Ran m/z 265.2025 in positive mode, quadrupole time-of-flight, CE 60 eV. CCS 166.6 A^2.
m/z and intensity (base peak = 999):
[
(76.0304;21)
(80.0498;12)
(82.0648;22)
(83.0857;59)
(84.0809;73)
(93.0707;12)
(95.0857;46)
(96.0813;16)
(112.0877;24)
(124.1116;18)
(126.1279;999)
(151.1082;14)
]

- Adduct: [M+H]+
- Assigned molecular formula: C14H24N4O
- Best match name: 2-(azocan-1-yl)-N-(1,3-dimethyl-1H-pyrazol-5-yl)acetamide
- Connectivity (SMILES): Cc1cc(NC(=O)CN2CCCCCCC2)n(C)n1
